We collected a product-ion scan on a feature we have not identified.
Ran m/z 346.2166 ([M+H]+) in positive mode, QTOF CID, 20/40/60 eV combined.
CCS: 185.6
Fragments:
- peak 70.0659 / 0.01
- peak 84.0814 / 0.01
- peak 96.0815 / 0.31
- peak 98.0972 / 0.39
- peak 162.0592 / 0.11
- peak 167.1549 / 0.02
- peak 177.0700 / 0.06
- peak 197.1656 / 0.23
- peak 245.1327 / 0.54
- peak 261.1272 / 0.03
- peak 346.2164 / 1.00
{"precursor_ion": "C16H32N3O3S+", "fragments": "245.1327 C11H21N2O2S+; 98.0972 C6H12N+; 96.0815 C6H10N+", "formula": "C16H31N3O3S", "smiles": "CCN(CC)C(=O)CN1CCCC(S(=O)(=O)NC2CCCC2)C1"}
